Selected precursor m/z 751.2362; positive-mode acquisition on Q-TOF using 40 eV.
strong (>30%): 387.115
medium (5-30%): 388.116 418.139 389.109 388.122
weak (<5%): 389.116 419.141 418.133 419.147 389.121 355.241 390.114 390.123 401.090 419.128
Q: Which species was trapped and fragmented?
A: [2M+Na]+
Q: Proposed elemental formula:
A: C21H20N2O2S
